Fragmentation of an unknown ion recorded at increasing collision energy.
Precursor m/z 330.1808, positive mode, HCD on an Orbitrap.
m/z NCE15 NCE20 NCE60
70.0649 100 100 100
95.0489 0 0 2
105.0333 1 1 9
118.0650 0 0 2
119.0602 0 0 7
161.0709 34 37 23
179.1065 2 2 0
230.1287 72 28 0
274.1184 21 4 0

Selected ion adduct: [M+H]+. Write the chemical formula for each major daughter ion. 274.1184 C14H16N3O3+; 230.1287 C13H16N3O+; 161.0709 C9H9N2O+; 70.0649 C4H8N+. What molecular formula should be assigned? C18H23N3O3. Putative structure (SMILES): CC(C)(C)OC(=O)N1CCCC1Cc1nnc(-c2ccccc2)o1.
